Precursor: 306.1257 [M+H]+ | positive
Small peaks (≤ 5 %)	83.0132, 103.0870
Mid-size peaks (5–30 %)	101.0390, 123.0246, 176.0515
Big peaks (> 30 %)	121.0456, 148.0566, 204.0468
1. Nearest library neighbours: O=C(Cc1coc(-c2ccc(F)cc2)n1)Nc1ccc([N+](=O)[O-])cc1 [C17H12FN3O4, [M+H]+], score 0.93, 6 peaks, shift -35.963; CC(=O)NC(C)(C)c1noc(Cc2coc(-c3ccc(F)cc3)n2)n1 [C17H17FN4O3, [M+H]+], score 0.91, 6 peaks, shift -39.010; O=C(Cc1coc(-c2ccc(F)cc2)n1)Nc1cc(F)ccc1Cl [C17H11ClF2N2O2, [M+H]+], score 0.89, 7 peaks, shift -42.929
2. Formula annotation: C15H16FN3O3
3. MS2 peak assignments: 204.0468 C11H7FNO2+; 176.0515 C10H7FNO+; 148.0566 C9H7FN+; 103.0870 C4H11N2O+
4. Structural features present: amide, benzene ring, aryl fluoride
5. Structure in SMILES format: CCN(CC(N)=O)C(=O)Cc1coc(-c2ccc(F)cc2)n1
6. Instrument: Bruker timsTOF Pro 2
7. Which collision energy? 40 eV
8. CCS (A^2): 166.8
